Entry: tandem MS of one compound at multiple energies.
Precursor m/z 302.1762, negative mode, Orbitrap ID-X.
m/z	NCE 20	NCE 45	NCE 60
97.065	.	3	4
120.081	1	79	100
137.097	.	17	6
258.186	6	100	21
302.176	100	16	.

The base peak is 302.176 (C18H24NO3-) when the collision energy is low and 120.081 (C8H10N-) when it is high.
adduct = [M-H]-
fragments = 258.186 C17H24NO-; 137.097 C9H13O-; 120.081 C8H10N-
formula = C18H25NO3
smiles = Cc1ccc(NC(=O)C2CCC(C)(C(=O)O)C2(C)C)cc1C
